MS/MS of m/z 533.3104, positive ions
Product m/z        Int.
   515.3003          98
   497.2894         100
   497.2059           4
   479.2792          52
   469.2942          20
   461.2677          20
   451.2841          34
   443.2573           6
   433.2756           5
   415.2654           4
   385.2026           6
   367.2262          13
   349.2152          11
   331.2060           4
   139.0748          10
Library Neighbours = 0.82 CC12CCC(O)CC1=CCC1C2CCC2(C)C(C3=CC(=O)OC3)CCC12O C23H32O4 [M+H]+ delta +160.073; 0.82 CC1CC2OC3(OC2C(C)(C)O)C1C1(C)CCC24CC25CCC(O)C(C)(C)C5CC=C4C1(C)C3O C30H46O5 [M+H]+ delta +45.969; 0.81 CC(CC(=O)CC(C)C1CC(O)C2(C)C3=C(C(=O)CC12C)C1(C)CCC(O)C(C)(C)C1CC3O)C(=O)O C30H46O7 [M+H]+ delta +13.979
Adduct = [M+H]+
Formula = C30H44O8
Precursor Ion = C30H45O8+
Fragments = 515.3003 C30H43O7+, 497.2894 C30H41O6+, 479.2792 C30H39O5+, 469.2942 C29H41O5+, 451.2841 C29H39O4+
Name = Ganoderic Acid G
Smiles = CC(CC(=O)CC(C)C1CC(=O)C2(C)C3=C(C(=O)C(O)C12C)C1(C)CCC(O)C(C)(C)C1CC3O)C(=O)O
Instrument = Orbitrap ID-X
Collision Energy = NCE 15
